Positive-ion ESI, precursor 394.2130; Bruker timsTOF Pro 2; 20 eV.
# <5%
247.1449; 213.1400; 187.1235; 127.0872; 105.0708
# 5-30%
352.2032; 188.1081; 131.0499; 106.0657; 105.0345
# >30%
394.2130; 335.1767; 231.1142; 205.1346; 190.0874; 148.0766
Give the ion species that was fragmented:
[M+H]+
Anyone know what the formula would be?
C23H27N3O3
Which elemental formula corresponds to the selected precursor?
C23H28N3O3+
Exercise: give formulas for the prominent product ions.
231.1142 C13H15N2O2+; 205.1346 C12H17N2O+; 190.0874 C11H12NO2+
Which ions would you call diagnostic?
105.0345 = benzoyl
Structure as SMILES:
c1ccc(C(=O)N2CCC(NC(=O)CC(NC(C)=O)c3ccccc3)CC2)cc1
